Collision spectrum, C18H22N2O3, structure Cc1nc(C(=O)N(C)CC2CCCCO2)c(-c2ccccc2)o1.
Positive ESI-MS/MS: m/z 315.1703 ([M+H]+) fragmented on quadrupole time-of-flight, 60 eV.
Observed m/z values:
strong (>30%): 77.0387 [C6H5+] 103.0547 105.0341
medium (5-30%): 130.0657 [C9H8N+] 158.0610 [C10H8NO+]
weak (<5%): 89.0387 186.0554 [C11H8NO2+]
CCS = 174.8
